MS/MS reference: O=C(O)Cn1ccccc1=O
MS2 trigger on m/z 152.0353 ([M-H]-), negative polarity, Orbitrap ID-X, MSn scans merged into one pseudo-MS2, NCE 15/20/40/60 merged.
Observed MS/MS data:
41.9983|0.03 CNO-,54.0347|0.02,64.0190|0.02 C4H2N-,78.0348|0.03 C5H4N-,80.0265|0.14,81.0344|0.08,92.0140|0.05 C5H2NO-,93.0218|0.03 C5H3NO-,108.0452|1.00 C6H6NO-,152.0349|0.09 C7H6NO3-
